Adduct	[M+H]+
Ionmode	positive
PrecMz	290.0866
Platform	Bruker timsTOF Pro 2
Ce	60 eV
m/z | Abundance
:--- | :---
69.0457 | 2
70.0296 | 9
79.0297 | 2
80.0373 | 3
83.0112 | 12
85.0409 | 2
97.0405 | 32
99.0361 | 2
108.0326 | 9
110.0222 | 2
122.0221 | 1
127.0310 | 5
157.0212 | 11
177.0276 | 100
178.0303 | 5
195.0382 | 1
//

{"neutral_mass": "289.0787", "precursor_ion": "C10H11F3N5O2+", "fragments": "177.0276 C6H4F3N2O+, 157.0212 C6H3F2N2O+, 83.0112 C2H2F3+", "formula": "C10H10F3N5O2", "rdbe": "7", "groups": "amide; imidazole; pyrazole; trifluoromethyl", "smiles": "O=C(NCc1c[nH]c(=O)[nH]1)c1ccn(CC(F)(F)F)n1"}
